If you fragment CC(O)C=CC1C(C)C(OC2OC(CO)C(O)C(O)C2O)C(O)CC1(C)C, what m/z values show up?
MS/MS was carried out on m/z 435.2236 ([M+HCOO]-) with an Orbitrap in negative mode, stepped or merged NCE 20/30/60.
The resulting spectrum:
strong (>30%): 44.9978 [CHO2-] 101.0241 [C4H5O3-] 389.2165 [C19H33O8-]
medium (5-30%): 59.0135 [C2H3O2-] 71.0135 [C3H3O2-] 73.0292 [C3H5O2-] 85.0292 [C4H5O2-] 97.0292 [C5H5O2-] 113.0242 [C5H5O3-] 141.0191 [C6H5O4-] 161.0452 [C6H9O5-] 435.2226
weak (<5%): 43.0186 [C2H3O-] 55.0186 [C3H3O-] 83.0135 [C4H3O2-] 99.0085 [C4H3O3-] 159.0297 [C6H7O5-] 247.1328 [C15H19O3-] 273.0753
